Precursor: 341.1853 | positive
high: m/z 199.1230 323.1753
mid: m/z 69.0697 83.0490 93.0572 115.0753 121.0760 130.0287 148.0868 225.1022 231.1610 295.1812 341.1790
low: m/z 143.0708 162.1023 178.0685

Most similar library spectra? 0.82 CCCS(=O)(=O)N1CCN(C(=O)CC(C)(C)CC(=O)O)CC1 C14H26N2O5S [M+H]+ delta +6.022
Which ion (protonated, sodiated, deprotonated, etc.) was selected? [M+H]+
What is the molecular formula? C20H24N2O3
In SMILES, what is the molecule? CC(C)(CC(=O)O)CC(=O)Nc1cccc(CCc2ccncc2)c1
Instrument: Orbitrap ID-X
CE: 45% (normalized)
